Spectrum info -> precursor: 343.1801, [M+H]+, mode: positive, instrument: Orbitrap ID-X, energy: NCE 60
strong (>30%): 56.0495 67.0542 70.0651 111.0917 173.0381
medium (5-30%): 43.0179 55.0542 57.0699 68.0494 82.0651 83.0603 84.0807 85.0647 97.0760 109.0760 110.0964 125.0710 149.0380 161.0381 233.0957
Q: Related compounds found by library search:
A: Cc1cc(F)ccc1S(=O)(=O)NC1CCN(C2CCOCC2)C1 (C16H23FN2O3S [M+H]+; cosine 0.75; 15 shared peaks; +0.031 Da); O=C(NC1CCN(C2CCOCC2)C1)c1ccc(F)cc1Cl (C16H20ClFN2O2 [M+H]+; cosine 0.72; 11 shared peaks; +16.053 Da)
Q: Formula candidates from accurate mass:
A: C13H20F2N8O (0.0 ppm), C15H26N4O3S (+0.8 ppm), C14H31ClN2O3S (-4.6 ppm); 23 CHNOPSFCl formulas within 5 ppm
Q: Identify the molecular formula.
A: C15H26N4O3S
Q: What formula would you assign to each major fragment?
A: 173.0381 C6H9N2O2S+, 111.0917 C6H11N2+, 70.0651 C4H8N+, 67.0542 C5H7+, 56.0495 C3H6N+
Q: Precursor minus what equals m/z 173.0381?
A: C9H18N2O
Q: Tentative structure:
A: Cc1nn(C)c(C)c1S(=O)(=O)NC1CCN(C2CCOCC2)C1
